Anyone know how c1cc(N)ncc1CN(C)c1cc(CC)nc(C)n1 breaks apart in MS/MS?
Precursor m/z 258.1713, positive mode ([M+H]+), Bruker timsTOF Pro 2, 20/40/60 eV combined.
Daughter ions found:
m/z 80.050 [155], 92.037 [58], 94.066 [54], 107.061 [584], 111.092 [79], 137.095 [56], 152.119 [1000], 258.172 [202]
